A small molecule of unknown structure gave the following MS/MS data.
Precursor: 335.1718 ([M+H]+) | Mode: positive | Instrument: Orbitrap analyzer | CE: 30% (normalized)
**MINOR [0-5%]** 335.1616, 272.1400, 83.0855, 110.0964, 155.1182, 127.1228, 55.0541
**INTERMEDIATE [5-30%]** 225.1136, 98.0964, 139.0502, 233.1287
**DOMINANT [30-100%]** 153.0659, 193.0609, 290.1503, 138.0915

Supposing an [M+H]+ ion, M works out to 335.1718 - 1.0073 = 334.1645 Da.
A 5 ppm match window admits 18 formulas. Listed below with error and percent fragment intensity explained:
C16H22N4O4 +1.3 ppm, 93%
C14H24F2N4OS +1.9 ppm, 57%
C11H23ClN8O2 +3.8 ppm, 75%
C10H23N8O3P +4.3 ppm, 61%
best_formula=C16H22N4O4 ppm_error=+1.3 rdbe=8
Sub-formulas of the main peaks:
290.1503 C15H20N3O3+, loss of formamide (or NH3 + CO) (CH3NO)
193.0609 C9H9N2O3+, loss of C7H14N2O
153.0659 C7H9N2O2+, loss of C9H14N2O2
138.0915 C8H12NO+, loss of C8H11N3O3
98.0964 C6H12N+, loss of C10H11N3O4
Substructures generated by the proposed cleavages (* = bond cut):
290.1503 *C1(NCC(=O)Nc2cccc(C(=O)OC)n2)CCCCC1
193.0609 *CC(=O)Nc1cccc(C(=O)OC)n1
153.0659 *Nc1cccc(C(=O)OC)n1
98.0964 *NC1(*)CCCCC1
So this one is methyl 6-{2-[(1-carbamoylcyclohexyl)amino]acetamido}pyridine-2-carboxylate, C16H22N4O4, with SMILES COC(=O)c1cccc(NC(=O)CNC2(C(N)=O)CCCCC2)n1.
